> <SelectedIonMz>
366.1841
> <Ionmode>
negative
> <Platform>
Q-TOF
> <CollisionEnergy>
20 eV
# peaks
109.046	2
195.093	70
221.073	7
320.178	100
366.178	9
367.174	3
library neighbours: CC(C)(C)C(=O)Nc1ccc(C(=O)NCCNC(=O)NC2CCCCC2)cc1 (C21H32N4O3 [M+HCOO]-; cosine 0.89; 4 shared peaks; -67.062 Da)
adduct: [M-H]-
neutral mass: 367.1896
candidate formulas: C21H25F4N (-2.5 ppm), C21H25N3O3 (+4.9 ppm), C15H26N7O2P (+7.7 ppm); 48 CHNOPSFCl formulas within 10 ppm
formula: C21H25N3O3
smiles: CC(=O)Nc1cccc(C(=O)NCc2ccc(CN3CCOCC3)cc2)c1
